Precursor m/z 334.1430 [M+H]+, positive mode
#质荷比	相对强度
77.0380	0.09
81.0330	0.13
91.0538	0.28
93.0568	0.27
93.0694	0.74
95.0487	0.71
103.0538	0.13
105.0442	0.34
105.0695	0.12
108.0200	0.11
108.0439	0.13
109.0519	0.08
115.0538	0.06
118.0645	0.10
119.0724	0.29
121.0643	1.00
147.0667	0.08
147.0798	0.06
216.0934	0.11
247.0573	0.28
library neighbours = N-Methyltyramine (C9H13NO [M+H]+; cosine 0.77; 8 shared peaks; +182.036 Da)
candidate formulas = C21H19NO3 (-2.3 ppm), C10H24FN3O6S (-3.8 ppm), C14H25ClN3O2P (-4.7 ppm), C14H24NO6P (+4.8 ppm), C13H26ClF2NO2S (+4.9 ppm); 28 CHNOPSFCl formulas within 5 ppm
formula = C21H19NO3
groups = amide, benzene ring
smiles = CC(Oc1ccccc1)C(=O)Nc1ccccc1Oc1ccccc1
name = 2-phenoxy-N-(2-phenoxyphenyl)propanamide
instrument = Orbitrap ID-X
collision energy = NCE 60
